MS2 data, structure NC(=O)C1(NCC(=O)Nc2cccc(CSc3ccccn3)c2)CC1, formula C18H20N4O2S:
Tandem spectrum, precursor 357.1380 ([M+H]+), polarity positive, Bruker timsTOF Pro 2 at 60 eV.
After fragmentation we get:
| m/z | rel. int. | ion |
|---|---|---|
| 77.040 | 16 | C6H5+ |
| 91.055 | 33 | C7H7+ |
| 106.066 | 98 | C7H8N+ |
| 115.055 | 13 |  |
| 116.050 | 28 | C8H6N+ |
| 117.064 | 40 |  |
| 118.066 | 33 | C8H8N+ |
| 128.054 | 23 |  |
| 130.066 | 20 | C9H8N+ |
| 132.078 | 15 |  |
| 133.079 | 13 |  |
| 143.073 | 32 |  |
| 144.081 | 100 |  |
| 146.060 | 31 | C9H8NO+ |
| 172.100 | 15 | C11H12N2+ |
| 173.108 | 20 | C11H13N2+ |
